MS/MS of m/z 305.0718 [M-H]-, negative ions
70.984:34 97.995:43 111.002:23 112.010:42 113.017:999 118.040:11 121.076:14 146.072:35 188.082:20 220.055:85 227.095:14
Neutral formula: C13H14N4O3S. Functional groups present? carboxylic acid, amide, pyrazole, thiazole. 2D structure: O=C(O)c1csc(CNC(=O)c2cnn3c2CCCC3)n1. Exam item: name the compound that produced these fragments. 2-[({4H,5H,6H,7H-pyrazolo[1,5-a]pyridin-3-yl}formamido)methyl]-1,3-thiazole-4-carboxylic acid. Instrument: Bruker timsTOF Pro 2. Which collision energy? 40 eV. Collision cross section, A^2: 171.8.
